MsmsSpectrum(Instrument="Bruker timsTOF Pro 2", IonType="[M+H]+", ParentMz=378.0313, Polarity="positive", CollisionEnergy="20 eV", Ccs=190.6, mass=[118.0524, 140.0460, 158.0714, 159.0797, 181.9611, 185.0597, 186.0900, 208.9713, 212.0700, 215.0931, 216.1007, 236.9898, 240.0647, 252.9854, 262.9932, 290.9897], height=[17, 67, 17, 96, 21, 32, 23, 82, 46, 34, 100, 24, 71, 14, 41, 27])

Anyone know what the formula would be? C13H12BrN7O2. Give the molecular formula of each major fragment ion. 140.0460 C5H6N3O2+. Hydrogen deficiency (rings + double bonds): 11. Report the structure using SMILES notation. c1(-c2nnn(Cc3nc(CC(=O)NC)no3)n2)ccc(Br)cc1. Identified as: 2-(5-{[5-(4-bromophenyl)-2H-1,2,3,4-tetrazol-2-yl]methyl}-1,2,4-oxadiazol-3-yl)-N-methylacetamide.
